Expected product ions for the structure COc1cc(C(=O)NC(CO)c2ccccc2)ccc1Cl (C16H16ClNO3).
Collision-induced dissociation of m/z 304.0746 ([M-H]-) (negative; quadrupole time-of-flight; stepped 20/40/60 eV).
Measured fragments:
104.0512|7
125.9877|3
141.0115|8
274.0648|100
Ion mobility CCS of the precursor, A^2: 174.5
